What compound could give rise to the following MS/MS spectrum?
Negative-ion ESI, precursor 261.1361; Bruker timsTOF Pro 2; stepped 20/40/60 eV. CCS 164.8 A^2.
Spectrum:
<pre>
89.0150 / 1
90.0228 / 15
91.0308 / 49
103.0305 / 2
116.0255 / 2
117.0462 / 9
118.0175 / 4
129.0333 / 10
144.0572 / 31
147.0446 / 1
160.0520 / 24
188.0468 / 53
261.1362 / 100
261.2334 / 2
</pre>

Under [M-H]-, neutral M equals 261.1361 + 1.0073 = 262.1434 Da.
Within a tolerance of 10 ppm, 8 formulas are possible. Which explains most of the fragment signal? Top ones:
C13H18N4O2 +1.5 ppm, 100%
C8H19ClN8 +4.8 ppm, 41%
C8H18F4N4O +6.5 ppm, 6%
C12H22O6 +6.6 ppm, 0%
Record: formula C13H18N4O2; mass accuracy +1.5 ppm; RDBE 7; chosen by fragment support.
With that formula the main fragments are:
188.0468 C9H6N3O2-, loss of diethylamine (C4H11N)
160.0520 C8H6N3O-, loss of C5H11NO
144.0572 C8H6N3-, loss of C5H11NO2
118.0175 C6H2N2O-, loss of C7H15N2O
117.0462 C7H5N2-, loss of C6H12N2O2
91.0308 C5H3N2-, loss of C8H14N2O2
90.0228 C5H2N2-, loss of C8H15N2O2
Substructure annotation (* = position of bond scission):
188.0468 *C(=O)C(C)NC(=O)c1cc(C#N)c[nH]1
160.0520 *C(C)NC(=O)c1cc(C#N)c[nH]1
118.0175 *C(=O)c1cc(C#N)c[nH]1
91.0308 *c1cc(C#N)c[nH]1
Best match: 2-[(4-cyano-1H-pyrrol-2-yl)formamido]-N,N-diethylpropanamide (C13H18N4O2), SMILES N(CC)(CC)C(=O)C(C)NC(=O)c1cc(C#N)c[nH]1
